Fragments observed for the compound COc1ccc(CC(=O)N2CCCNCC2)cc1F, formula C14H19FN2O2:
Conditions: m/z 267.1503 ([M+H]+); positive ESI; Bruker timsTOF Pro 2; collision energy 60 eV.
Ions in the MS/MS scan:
LARGE: m/z 139.0560 [C8H8FO+] 96.0373 [C6H5F+] 77.0387 [C6H5+]
MEDIUM: m/z 105.0338 [C7H5O+] 109.0451 [C7H6F+] 124.0322 [C7H5FO+] 91.0543 [C7H7+] 101.1078 [C5H13N2+]
SMALL: m/z 95.0293 [C6H4F+] 83.0290 [C5H4F+] 84.0811 [C5H10N+]
CCS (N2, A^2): 160.1
